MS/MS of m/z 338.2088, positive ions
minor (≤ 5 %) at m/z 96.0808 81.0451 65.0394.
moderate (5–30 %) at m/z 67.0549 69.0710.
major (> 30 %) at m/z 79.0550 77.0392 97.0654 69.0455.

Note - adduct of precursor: [M+H]+. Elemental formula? C17H27N3O4. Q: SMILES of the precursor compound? COCC1(C(=O)NC2CC(Cn3cccn3)CC2O)CCOCC1. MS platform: Bruker timsTOF Pro 2. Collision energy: 60 eV.
